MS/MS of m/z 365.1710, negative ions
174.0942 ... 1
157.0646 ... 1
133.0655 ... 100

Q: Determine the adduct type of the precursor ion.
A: [M+HCOO]-
Q: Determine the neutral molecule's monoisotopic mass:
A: 320.1736
Q: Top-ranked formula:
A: C17H24N2O4
Q: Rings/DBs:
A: 7
Q: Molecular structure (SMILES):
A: C(C)(NC(=O)NC(CO)CCOC)c1oc2ccccc2c1C
Q: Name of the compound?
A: 3-(1-hydroxy-4-methoxybutan-2-yl)-1-[(1S)-1-(3-methyl-1-benzofuran-2-yl)ethyl]urea
Q: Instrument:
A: Bruker timsTOF Pro 2
Q: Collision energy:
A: 60 eV
Q: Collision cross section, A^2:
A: 202.4
